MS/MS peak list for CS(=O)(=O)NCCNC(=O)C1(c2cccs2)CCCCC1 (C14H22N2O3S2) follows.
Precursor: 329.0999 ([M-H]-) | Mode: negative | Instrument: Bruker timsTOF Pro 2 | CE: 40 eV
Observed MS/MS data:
|peak_mz|Abund %|
|:---|:---|
|78.9746|19|
|93.9973|100|
|163.0190|4|
|165.0736|5|
|208.0802|2|
CCS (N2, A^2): 176.0
